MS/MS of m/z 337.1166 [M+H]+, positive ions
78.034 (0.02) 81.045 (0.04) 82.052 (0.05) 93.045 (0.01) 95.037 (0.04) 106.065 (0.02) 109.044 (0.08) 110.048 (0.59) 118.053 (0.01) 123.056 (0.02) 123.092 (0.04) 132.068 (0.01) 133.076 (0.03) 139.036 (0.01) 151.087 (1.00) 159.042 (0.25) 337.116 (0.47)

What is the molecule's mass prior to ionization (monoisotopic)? 336.1086
Formula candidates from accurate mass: C17H15F3N2O2 (+2.3 ppm), C9H19F3N4O4S (+4.2 ppm), C12H24ClF2O4P (+7.3 ppm), C13H22Cl2N4O2 (-7.9 ppm), C22H15F3 (-9.7 ppm); 82 CHNOPSFCl formulas within 10 ppm
Q: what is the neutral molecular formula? C17H15F3N2O2
What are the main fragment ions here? 159.042 C8H6F3+; 110.048 C5H6N2O+; 109.044 C7H6F+
SMILES: N1(C(=O)Cc2ccc(C(F)(F)F)cc2)CC(C)Oc2ncccc21
MS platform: Bruker timsTOF Pro 2
Collision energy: 20/40/60 eV combined
Collision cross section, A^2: 173.1
